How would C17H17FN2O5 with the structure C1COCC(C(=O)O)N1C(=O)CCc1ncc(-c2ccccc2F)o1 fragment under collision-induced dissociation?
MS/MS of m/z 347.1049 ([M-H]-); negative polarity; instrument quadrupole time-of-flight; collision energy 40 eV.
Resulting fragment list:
65.998:4 <C3NO->
95.030:3 <C6H4F->
120.024:4
130.050:18 <C5H8NO3->
131.038:28
142.030:27 <C9H4NO->
144.045:2 <C9H6NO->
162.036:100 <C9H5FNO->
170.061:63 <C11H8NO->
177.067:3 <C9H9N2O2->
190.066:9
196.076:3
234.057:75
